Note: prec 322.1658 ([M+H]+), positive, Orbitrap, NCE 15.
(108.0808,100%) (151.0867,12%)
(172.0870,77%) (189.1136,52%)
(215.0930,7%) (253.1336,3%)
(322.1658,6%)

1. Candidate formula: C18H19N5O
2. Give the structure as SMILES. Cc1cccc(NC(=O)NC(Cn2nccn2)c2ccccc2)c1
